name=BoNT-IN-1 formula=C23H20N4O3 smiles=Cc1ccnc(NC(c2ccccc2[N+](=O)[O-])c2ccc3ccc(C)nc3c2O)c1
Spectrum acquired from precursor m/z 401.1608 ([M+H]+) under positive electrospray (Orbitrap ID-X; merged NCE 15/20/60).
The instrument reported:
262.0874 ... 100 = C17H12NO2+ / 293.0922 ... 80 = C17H13N2O3+ / 120.0443 ... 78 = C7H6NO+ / 174.0551 ... 47 /
146.0600 ... 42 = C9H8NO+ / 234.0923 ... 39 / 247.0984 ... 33 / 159.0679 ... 25 = C10H9NO+
